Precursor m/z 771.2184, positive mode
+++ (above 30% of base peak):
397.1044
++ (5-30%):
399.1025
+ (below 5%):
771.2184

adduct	[2M+Na]+
neutral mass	374.1146
formula	C18H19ClN4O3
instrument	Bruker timsTOF Pro 2
collision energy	20/40/60 eV combined
ccs	260.9
